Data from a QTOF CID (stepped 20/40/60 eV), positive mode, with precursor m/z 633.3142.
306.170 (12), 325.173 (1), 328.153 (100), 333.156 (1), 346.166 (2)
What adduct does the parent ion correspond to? [2M+Na]+. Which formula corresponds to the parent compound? C17H23NO4.
